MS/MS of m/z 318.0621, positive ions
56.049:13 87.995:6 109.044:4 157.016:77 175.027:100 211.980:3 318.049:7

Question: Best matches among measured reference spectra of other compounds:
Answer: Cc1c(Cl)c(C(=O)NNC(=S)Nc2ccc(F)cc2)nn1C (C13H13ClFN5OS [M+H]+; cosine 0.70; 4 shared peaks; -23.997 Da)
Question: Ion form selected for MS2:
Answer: [M+H]+
Question: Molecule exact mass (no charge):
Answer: 317.0543
Question: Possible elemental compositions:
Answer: C16H7N5O3 (-0.2 ppm), C13H11ClF3N3O (+1.7 ppm), C11H10F3N5OS (-3.1 ppm); 32 CHNOPSFCl formulas within 5 ppm
Question: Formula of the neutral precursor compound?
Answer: C13H11ClF3N3O
Question: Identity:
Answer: 4-chloro-1,5-dimethyl-N-[4-(trifluoromethyl)phenyl]-1H-pyrazole-3-carboxamide
Question: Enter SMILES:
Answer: Cc1c(Cl)c(C(=O)Nc2ccc(C(F)(F)F)cc2)nn1C
Question: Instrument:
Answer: Orbitrap ID-X
Question: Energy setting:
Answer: NCE 20/30/60 merged
